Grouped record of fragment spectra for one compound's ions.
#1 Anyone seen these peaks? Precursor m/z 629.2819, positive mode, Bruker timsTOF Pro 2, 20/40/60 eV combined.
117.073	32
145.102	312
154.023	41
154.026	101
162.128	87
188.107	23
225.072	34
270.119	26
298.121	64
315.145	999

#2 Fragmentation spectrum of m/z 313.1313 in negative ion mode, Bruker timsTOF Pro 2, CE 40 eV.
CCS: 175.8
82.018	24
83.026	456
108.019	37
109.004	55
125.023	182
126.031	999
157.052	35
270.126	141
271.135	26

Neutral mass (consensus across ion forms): 314.1373 from 629.2819 as [2M+H]+; 314.1386 from 313.1313 as [M-H]-
1. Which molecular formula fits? C16H18N4O3
2. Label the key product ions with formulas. from the [2M+H]+ precursor, 315.145 C16H19N4O3+; 298.121 C16H16N3O3+; 162.128 C11H16N+; 154.026 C5H4N3O3+; 145.102 C11H13+
3. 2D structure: c1ccc2c(c1)CCN(C(=O)c1[nH]c(=O)[nH]c(=O)c1N)C2CC
